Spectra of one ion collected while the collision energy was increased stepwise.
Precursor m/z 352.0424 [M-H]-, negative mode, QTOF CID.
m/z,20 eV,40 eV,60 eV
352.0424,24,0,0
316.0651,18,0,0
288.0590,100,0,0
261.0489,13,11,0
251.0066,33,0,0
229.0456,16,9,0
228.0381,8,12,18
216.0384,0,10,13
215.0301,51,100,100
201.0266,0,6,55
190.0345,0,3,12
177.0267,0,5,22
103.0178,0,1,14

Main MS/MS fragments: 316.0651 C14H8F2N5O2-; 177.0267 C9H3F2N2-
Molecular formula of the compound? C14H10ClF2N5O2
SMILES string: COC(=O)Cn1cc(C=C(Cl)c2nc3cc(F)c(F)cc3[nH]2)nn1
